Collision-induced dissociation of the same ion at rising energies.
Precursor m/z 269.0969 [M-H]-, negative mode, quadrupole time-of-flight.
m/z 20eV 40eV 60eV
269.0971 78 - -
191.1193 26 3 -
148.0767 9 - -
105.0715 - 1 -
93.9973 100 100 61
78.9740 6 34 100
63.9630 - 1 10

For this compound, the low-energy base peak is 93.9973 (CH4NO2S-) and the high-energy base peak is 78.9740 (HNO2S-).
Neutral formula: C12H18N2O3S. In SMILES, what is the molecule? CCc1ccc(C(=O)NCCNS(C)(=O)=O)cc1.
